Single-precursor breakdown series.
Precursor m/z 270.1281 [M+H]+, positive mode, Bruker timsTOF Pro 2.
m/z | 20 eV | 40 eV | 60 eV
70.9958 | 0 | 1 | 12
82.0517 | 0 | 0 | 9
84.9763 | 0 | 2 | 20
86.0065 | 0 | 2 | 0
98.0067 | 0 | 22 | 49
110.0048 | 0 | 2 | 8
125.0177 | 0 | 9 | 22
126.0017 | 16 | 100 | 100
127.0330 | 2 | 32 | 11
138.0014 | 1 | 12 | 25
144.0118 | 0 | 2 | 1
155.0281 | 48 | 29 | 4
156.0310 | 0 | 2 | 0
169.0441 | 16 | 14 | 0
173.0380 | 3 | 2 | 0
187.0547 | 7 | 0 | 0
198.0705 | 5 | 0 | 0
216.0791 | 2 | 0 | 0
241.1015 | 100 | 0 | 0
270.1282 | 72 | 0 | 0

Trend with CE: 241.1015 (C11H17N2O2S+) dominant early, 126.0017 (C5H4NOS+) dominant late.
Chemical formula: C12H19N3O2S. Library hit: 2-[4-(3-ethylmorpholine-4-carbonyl)-1,3-thiazol-2-yl]ethan-1-amine. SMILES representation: c1(CCN)nc(C(=O)N2CCOCC2CC)cs1.
